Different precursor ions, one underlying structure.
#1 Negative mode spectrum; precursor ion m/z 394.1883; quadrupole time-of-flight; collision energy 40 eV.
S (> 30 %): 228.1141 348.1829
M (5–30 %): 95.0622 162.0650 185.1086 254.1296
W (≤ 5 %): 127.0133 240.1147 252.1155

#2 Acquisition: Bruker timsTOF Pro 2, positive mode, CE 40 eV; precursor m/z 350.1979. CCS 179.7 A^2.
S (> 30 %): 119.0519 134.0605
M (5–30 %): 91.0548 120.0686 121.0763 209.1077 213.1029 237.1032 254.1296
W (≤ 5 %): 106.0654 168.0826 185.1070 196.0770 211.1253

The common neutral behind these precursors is 349.1901 from 394.1883 as [M+HCOO]-; 349.1906 from 350.1979 as [M+H]+.
1. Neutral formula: C20H23N5O
2. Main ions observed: from the [M+H]+ precursor, 237.1032 C15H13N2O+; 213.1029 C13H13N2O+; 134.0605 C8H8NO+; 120.0686 C7H8N2+; 91.0548 C7H7+
3. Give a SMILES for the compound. c1(C(=O)NC2CCc3[nH]ncc3C2)cccc(Cn2nc(C)cc2C)c1
